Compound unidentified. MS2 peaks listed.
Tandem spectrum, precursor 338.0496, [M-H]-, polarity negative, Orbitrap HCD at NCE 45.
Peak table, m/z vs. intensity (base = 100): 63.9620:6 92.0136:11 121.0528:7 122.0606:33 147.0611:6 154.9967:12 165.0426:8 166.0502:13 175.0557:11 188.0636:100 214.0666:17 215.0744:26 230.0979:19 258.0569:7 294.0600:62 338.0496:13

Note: [M-H]- assumed; M = 338.0496 + 1.0073 = 339.0569 Da.
48 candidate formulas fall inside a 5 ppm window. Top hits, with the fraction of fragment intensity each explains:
C17H11FN3O2P -1.2 ppm, 81%
C16H15F2NOS2 +1.7 ppm, 78%
C13H16F3NO2S2 -1.7 ppm, 82%
C15H14FNO5S -2.3 ppm, 100%
The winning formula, C15H14FNO5S, shows a -2.3 ppm deviation and RDBE 9.
Fragment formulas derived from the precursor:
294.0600 C14H13FNO3S-, loss of carbon dioxide (CO2)
166.0502 C8H8NO3-, loss of C7H5FO2S
165.0426 C8H7NO3-, loss of C7H6FO2S
154.9967 C7H4FOS-, loss of C8H9NO4
122.0606 C7H8NO-, loss of C8H5FO4S
Here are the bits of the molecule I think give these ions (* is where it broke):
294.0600 *c1ccc(NS(=O)(=O)c2cc(F)ccc2C)cc1OC
166.0502 *Nc1ccc(C(=O)O)c(OC)c1
165.0426 *Nc1ccc(C(=O)O)c(OC)c1
122.0606 *Nc1ccc(*)c(OC)c1
The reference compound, COc1cc(NS(=O)(=O)c2cc(F)ccc2C)ccc1C(=O)O, has the formula C15H14FNO5S.
